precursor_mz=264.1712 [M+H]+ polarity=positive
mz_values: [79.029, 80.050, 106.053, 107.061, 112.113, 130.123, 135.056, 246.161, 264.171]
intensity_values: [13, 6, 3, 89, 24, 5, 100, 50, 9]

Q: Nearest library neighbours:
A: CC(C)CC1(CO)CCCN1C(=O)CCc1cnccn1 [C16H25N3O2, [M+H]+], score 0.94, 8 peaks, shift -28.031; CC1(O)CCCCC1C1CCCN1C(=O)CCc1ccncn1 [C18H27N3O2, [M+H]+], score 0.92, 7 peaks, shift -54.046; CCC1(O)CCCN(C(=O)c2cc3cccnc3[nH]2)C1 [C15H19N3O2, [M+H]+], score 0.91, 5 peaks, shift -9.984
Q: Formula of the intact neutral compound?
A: C14H21N3O2
Q: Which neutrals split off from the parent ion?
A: H2O (water) to 246.161
Q: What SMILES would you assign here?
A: O=C(CCc1cnccn1)N1CCCCCC1CO
Q: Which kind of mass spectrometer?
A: Bruker timsTOF Pro 2
Q: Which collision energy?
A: 20/40/60 eV combined
Q: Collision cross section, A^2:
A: 160.0
